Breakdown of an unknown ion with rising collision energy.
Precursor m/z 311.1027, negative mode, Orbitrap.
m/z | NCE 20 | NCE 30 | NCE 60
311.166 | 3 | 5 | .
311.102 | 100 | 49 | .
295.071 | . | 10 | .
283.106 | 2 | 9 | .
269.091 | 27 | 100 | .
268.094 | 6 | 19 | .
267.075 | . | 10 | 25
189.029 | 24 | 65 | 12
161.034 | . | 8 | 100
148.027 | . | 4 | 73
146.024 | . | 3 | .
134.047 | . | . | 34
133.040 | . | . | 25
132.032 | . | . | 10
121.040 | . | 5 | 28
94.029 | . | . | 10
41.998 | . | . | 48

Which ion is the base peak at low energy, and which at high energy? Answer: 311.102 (C17H15N2O4-) and 161.034 (C8H5N2O2-), respectively.
Adduct: [M-H]-
Formula: C17H16N2O4
Smiles: COc1c(C)cccc1C(=O)Nc1ccc2c(c1)NC(=O)CO2
Name: 2-methoxy-3-methyl-N-(3-oxo-3,4-dihydro-2H-1,4-benzoxazin-6-yl)benzamide
